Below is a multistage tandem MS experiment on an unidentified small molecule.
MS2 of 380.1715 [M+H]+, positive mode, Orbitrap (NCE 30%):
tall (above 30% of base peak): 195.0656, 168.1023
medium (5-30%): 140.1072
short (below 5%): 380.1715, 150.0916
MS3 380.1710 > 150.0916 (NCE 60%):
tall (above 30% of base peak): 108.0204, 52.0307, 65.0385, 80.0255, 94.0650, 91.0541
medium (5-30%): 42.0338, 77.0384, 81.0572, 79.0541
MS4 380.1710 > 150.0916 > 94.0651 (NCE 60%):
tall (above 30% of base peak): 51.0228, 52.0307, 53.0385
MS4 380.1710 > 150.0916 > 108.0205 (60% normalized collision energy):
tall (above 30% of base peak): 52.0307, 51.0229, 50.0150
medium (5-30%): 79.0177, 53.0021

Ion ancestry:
C19H26NO7+ -(C10H14O6)-> C9H12NO+ -(C3H4O)-> C6H8N+
1. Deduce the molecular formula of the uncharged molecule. C19H25NO7
2. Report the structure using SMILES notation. COc1cc(C(=O)OC2(C(=O)O)CC3CCC(C2)N3C)cc(OC)c1OC
